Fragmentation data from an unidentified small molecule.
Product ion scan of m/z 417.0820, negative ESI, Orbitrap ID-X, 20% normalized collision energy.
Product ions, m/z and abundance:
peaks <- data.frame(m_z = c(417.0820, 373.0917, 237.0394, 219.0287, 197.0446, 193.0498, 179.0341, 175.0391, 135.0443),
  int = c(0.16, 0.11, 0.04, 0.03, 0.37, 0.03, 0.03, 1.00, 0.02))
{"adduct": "[M-H]-", "neutral_mass": "418.0900", "neutral_losses": "CO2 (carbon dioxide) to 373.0917", "diagnostic_ions": "179.0341 = caffeate", "formula": "C20H18O10", "class": "Phenylpropanoids and polyketides > Cinnamic acids and derivatives", "np_class": "Shikimates and Phenylpropanoids / Phenylpropanoids (C6-C3)", "groups": "carboxylic acid; ester; phenol; benzene ring", "smiles": "O=C(O)Cc1c(C=CC(=O)OC(Cc2ccc(O)c(O)c2)C(=O)O)ccc(O)c1O", "name": "Salvianolic acid D", "main_genus": "Salvia"}
